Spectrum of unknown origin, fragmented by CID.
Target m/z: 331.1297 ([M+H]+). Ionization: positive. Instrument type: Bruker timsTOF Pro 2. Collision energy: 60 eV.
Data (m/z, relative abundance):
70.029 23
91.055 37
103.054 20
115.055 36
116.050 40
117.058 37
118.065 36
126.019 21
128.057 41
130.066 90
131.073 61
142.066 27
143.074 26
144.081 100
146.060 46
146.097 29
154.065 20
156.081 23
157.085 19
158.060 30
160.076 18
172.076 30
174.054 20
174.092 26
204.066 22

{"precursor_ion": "C17H19N2O5+", "fragments": "146.060 C9H8NO+, 144.081 C10H10N+, 131.073 C9H9N+, 130.066 C9H8N+, 128.057 C5H8N2O2+", "diagnostic_ions": "91.055 = benzyl/tropylium", "formula": "C17H18N2O5", "rdbe": "10", "smiles": "c1c(OC)noc1C(=O)N1CCCc2cc(C(=O)OC)cc(C)c21", "name": "methyl 1-(3-methoxy-1,2-oxazole-5-carbonyl)-8-methyl-1,2,3,4-tetrahydroquinoline-6-carboxylate"}
